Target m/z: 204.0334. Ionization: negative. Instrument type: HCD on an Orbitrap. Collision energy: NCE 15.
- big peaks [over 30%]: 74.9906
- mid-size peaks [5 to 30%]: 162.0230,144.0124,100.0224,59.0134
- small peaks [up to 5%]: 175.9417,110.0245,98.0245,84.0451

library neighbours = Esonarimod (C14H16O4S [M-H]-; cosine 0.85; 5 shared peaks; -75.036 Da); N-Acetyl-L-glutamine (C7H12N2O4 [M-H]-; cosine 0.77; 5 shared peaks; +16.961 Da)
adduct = [M-H]-
neutral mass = 205.0409
formula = C7H11NO4S
fragments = 162.0230 C5H8NO3S-; 144.0124 C5H6NO2S-; 100.0224 C4H6NS-; 74.9906 C2H3OS-; 59.0134 C2H3O2-
class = Carboxylic acids and derivatives / Amino acids, peptides, and analogues
smiles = C(CSC(C)=O)(NC(C)=O)C(=O)O
name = Dacisteine
